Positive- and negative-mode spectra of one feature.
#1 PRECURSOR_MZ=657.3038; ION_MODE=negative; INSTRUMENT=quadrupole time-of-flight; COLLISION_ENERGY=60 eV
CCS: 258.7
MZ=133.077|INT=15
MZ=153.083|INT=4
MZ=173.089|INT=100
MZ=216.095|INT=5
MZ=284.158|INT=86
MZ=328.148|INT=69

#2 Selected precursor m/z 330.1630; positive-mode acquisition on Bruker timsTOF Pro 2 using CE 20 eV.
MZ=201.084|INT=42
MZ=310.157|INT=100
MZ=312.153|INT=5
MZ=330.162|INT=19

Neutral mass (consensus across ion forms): 329.1555 from 657.3038 as [2M-H]-; 329.1557 from 330.1630 as [M+H]+
- Formula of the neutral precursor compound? C15H21F2N3O3
- Major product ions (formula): from the [M+H]+ precursor, 312.153 C15H20F2N3O2+; 310.157 C15H21FN3O3+; 201.084 C9H11F2N2O+
- Top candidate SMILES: CC(C)Cn1cc(C(F)F)c(C(=O)N2CCCC(C(=O)O)C2)n1
